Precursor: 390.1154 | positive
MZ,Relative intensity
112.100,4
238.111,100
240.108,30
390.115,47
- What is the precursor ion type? [M+H]+
- Candidate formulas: C18H20ClN5OS (+1.1 ppm), C12H24NO11P (-1.5 ppm), C14H19F4NO7 (-4.2 ppm), C10H16ClF4N9O (-5.5 ppm), C17H25FNO2PS2 (+8.4 ppm); 139 CHNOPSFCl formulas within 10 ppm
- Formula: C18H20ClN5OS
- Top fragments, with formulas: 238.111 C12H17ClN3+; 112.100 C6H12N2+
- Candidate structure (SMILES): CC(c1nc(-c2cccs2)no1)N1CCN(Cc2ncccc2Cl)CC1
- MS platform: Bruker timsTOF Pro 2
- Which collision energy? 20 eV
- CCS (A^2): 193.9
